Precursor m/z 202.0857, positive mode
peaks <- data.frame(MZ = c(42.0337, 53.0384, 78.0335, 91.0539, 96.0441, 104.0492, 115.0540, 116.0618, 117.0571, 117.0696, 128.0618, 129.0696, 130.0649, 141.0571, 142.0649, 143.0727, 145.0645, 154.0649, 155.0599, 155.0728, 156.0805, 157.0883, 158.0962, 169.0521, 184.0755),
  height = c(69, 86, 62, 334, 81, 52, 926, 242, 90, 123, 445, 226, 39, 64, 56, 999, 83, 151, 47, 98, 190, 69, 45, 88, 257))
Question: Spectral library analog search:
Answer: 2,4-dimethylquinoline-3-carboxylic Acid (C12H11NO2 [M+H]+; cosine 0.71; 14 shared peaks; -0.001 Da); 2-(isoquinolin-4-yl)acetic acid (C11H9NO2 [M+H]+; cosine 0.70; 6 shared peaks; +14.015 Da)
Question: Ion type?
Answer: [M+H]+
Question: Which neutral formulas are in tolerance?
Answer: C7H12ClN5 (+1.5 ppm), C12H11NO2 (-2.8 ppm), C7H11F4NO (+3.7 ppm), C5H8FN7O (+4.9 ppm); 5 CHNOPSFCl formulas within 5 ppm
Question: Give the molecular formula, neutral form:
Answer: C12H11NO2
Question: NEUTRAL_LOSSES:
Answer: H2O (water) to 184.0755; CH2O2 (formic acid (or H2O + CO)) to 156.0805
Question: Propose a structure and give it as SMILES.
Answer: Cn1ccc(C(=O)O)c1-c1ccccc1
Question: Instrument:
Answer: Orbitrap ID-X
Question: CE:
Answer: NCE 60
